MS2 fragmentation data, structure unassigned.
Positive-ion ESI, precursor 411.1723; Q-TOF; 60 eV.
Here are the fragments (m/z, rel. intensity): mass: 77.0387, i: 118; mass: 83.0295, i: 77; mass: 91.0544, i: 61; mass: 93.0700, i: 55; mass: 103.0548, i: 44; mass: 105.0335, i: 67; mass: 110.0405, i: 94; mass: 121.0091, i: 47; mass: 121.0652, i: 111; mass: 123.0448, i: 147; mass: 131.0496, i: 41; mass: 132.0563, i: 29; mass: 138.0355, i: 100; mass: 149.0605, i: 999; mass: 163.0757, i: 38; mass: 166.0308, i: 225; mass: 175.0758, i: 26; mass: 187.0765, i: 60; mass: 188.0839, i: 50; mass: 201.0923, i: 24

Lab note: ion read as [M+H]+, so M = 411.1723 - 1.0073 = 410.1650 Da.
With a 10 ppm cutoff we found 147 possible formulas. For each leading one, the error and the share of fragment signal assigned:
C18H26F4N2O2S -0.2 ppm, 100%
C16H23FN8O2S +0.4 ppm, 100%
C20H24F2N2O5 -0.7 ppm, 100%
C23H23FN2O4 +2.0 ppm, 100%
Product-ion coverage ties C23H23FN2O4 with C20H24F2N2O5; formula assigned as C23H23FN2O4 (+2.0 ppm, RDBE 13).
Assign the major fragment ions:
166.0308 C8H5FNO2+, loss of C15H19NO2
138.0355 C7H5FNO+, loss of C16H19NO3
121.0652 C8H9O+, loss of C15H15FN2O3
110.0405 C6H5FN+, loss of C17H19NO4
77.0387 C6H5+, loss of C17H19FN2O4; phenyl
Likely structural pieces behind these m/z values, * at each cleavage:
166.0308 *C(=O)c1cc(F)cc(C(N)=O)c1
138.0355 *c1cc(F)cc(C(N)=O)c1
Spectrum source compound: NC(=O)c1cc(F)cc(C(=O)N2Cc3cc4c(cc3C3(CCCC3)C2)OCCO4)c1, C23H23FN2O4.
